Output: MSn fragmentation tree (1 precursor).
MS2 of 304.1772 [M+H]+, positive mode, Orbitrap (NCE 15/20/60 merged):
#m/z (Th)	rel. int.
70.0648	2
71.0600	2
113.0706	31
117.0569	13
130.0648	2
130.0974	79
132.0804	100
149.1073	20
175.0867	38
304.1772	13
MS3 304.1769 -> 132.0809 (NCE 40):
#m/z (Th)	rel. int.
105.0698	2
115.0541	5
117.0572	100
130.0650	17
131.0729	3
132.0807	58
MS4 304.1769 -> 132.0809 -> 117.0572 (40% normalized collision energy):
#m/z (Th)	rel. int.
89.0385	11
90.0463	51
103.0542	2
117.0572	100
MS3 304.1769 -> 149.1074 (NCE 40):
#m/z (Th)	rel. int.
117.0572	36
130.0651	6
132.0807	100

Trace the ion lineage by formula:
C15H22N5O2+ -(C6H12N4O2)-> C9H10N+ -(CH3)-> C8H7N+
C15H22N5O2+ -(C6H9N3O2)-> C9H13N2+
Question: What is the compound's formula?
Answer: C15H21N5O2
Question: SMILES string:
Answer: O=C(NCCN1CCNC1=O)NC1CCCc2cccnc21
